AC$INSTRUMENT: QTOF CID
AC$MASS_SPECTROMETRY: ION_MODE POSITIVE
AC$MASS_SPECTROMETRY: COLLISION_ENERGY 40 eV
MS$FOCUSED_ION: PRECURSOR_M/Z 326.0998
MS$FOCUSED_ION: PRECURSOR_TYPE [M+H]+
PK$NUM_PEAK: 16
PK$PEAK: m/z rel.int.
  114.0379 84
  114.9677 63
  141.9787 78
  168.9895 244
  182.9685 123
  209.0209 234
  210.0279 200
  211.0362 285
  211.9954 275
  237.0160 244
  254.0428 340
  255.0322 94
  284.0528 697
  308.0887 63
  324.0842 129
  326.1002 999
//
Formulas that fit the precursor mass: C14H19N3O2S2 (+2.0 ppm), C13H15N3O7 (+4.7 ppm), C14H14ClF2N5 (+6.0 ppm), C16H17F2NO2S (-7.0 ppm), C8H19ClF3N5OS (-7.9 ppm); 61 CHNOPSFCl formulas within 10 ppm. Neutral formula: C14H19N3O2S2. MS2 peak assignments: 284.0528 C11H14N3O2S2+; 254.0428 C10H12N3OS2+; 237.0160 C10H9N2OS2+; 211.9954 C7H6N3OS2+; 211.0362 C9H11N2S2+; 209.0209 C9H9N2S2+; 182.9685 C6H3N2OS2+; 168.9895 C6H5N2S2+. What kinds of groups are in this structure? amide; alcohol; pyrrolidine; thiophene; thiazole. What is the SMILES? CCC(CO)NC(=O)c1cc2sc(N3CCCC3)nc2s1.
